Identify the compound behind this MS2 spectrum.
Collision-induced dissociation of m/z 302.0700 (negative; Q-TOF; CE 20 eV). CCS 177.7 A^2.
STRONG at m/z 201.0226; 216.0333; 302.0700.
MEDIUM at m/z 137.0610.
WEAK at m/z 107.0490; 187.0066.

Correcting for [M-H]-, the parent compound comes out at 302.0700 + 1.0073 = 303.0773 Da.
10 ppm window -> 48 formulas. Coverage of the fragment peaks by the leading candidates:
C14H14N3O3P 0.0 ppm, 100%
C15H14ClN3O2 -0.6 ppm, 100%
C12H17NO6S -1.3 ppm, 100%
The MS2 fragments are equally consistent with C12H17NO6S and with C14H14N3O3P; C12H17NO6S is the formula (-1.3 ppm, RDBE 5).
Consistent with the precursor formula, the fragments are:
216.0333 C8H10NO4S-, loss of C4H6O2
201.0226 C8H9O4S-, loss of C4H7NO2
137.0610 C8H9O2-, loss of C4H7NO4S
107.0490 C7H7O-, loss of C5H9NO5S
This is (2R)-2-(2,4-dimethoxybenzenesulfonamido)butanoic acid (C12H17NO6S): CCC(NS(=O)(=O)c1ccc(OC)cc1OC)C(=O)O
Stereochemistry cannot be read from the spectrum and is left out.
